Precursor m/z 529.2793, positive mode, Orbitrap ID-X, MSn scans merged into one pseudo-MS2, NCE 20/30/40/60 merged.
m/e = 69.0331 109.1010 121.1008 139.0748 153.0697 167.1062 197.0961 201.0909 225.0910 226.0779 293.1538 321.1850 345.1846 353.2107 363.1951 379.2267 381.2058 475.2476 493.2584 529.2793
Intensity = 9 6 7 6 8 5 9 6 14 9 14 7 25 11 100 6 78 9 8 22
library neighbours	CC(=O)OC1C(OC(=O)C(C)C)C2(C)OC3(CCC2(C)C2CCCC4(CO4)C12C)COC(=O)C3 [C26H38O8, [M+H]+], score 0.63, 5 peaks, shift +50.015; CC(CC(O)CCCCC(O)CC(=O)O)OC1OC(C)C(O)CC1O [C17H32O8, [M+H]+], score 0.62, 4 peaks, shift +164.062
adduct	[M+H]+
candidate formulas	C18H41ClN10O4S (-0.2 ppm), C30H40O8 (-0.6 ppm), C26H51Cl2O2PS (-0.8 ppm), C25H40F4O7 (+1.9 ppm); 126 CHNOPSFCl formulas within 5 ppm
formula	C30H40O8
fragments	381.2058 C24H29O4+; 363.1951 C24H27O3+; 345.1846 C24H25O2+
name	Deacetyl ganoderic acid F
smiles	CC(CC(=O)CC(C)C1CC(=O)C2(C)C3=C(C(=O)C(O)C12C)C1(C)CCC(=O)C(C)(C)C1CC3=O)C(=O)O
